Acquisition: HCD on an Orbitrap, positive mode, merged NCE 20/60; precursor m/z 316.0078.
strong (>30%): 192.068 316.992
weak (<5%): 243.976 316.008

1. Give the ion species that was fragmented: [M+H]+
2. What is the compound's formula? C14H10BrN3O
3. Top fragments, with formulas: 192.068 C13H8N2+
4. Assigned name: 2-(4-Bromophenyl)-2H-indazole-7-carboxamide
5. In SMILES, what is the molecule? n1c2c(C(N)=O)cccc2cn1-c1ccc(Br)cc1
